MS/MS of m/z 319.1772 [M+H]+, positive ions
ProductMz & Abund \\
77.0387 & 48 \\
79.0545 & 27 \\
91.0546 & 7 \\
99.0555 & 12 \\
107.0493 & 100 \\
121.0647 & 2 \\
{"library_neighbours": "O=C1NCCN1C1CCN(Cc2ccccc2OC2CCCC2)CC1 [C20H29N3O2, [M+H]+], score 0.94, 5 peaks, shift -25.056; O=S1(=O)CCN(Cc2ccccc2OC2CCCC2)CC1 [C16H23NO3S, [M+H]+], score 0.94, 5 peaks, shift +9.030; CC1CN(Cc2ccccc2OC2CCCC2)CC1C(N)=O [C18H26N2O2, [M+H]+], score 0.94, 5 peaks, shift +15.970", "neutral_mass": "318.1692", "formula": "C16H22N4O3", "fragments": "107.0493 C7H7O+, 99.0555 C4H7N2O+, 91.0546 C7H7+, 79.0545 C6H7+, 77.0387 C6H5+", "diagnostic_ions": "91.0546 = benzyl/tropylium, 77.0387 = phenyl", "rdbe": "8", "smiles": "Cc1noc(CCNC(=O)NCc2ccccc2OC(C)C)n1", "instrument": "Bruker timsTOF Pro 2", "collision_energy": "60 eV", "ccs": "174.3"}
